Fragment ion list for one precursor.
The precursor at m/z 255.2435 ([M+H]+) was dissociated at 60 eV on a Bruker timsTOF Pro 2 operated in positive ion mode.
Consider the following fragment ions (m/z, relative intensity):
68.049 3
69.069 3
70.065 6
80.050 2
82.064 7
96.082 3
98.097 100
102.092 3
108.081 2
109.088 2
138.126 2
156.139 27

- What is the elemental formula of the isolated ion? C15H31N2O+
- Fragment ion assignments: 156.139 C9H18NO+; 102.092 C5H12NO+; 98.097 C6H12N+; 82.064 C5H8N+; 70.065 C4H8N+; 69.069 C5H9+
- Provide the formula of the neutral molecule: C15H30N2O
- Rings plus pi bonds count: 2
- Molecular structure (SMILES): C1CCCC1CNCC1CCN(CC(C)O)CC1
